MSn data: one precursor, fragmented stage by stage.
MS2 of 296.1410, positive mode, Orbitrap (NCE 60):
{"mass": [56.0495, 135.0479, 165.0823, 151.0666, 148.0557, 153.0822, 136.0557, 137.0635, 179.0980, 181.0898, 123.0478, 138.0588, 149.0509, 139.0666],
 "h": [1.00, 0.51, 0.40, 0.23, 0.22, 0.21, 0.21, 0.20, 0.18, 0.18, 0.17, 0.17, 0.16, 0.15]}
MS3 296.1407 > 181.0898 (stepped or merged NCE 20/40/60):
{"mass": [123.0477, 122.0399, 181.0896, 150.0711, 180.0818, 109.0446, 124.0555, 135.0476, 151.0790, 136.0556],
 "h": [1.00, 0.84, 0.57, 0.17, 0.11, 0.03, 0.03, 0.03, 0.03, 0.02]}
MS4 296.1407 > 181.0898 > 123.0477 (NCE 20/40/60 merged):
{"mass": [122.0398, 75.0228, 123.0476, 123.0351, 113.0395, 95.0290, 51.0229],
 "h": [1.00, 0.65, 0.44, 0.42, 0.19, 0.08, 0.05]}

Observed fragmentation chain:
C14H19FN3O3+ -(C4H7N2O2)-> C10H12FNO+ -(C3H6O)-> C7H6FN+
adduct	[M+H]+
formula	C14H18FN3O3
smiles	NCC1CN(c2ccc(N3CCOCC3)c(F)c2)C(=O)O1
